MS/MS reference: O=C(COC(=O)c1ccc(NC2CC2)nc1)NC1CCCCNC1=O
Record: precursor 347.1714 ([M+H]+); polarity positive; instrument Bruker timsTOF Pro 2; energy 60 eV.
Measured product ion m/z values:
MEDIUM (5–30 %)	77.039, 79.054, 84.080, 93.045, 111.092, 121.040, 122.024, 131.060, 132.069, 134.061, 139.050, 151.050, 163.050
STRONG (> 30 %)	78.034, 106.066, 118.053, 133.077, 161.071, 179.082
